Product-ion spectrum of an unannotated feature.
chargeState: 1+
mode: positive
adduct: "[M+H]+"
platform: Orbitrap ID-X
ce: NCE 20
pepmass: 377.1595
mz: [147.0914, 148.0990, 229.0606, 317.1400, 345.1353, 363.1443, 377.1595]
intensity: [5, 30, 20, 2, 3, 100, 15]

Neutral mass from [M+H]+: 377.1595 - 1.0073 = 376.1522 Da.
Tolerance 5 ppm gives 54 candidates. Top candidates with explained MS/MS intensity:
C16H21ClN8O -1.2 ppm, 98%
C11H18F2N10O3 -2.4 ppm, 98%
C21H20N4O3 -3.5 ppm, 100%
Candidate C21H20N4O3 preferred (-3.5 ppm, RDBE 14); candidates such as C16H21ClN8O achieve the same coverage only with more heteroatom kinds.
Fragment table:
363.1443 C20H19N4O3+, loss of CH2
229.0606 C12H9N2O3+, loss of C9H12N2
148.0990 C9H12N2+, loss of C12H9N2O3
147.0914 C9H11N2+, loss of C12H10N2O3
Match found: C21H20N4O3 / C(=O)(OC)c1cc(C(=O)N2CCN(C)c3ccccc32)n(-c2ccccc2)n1
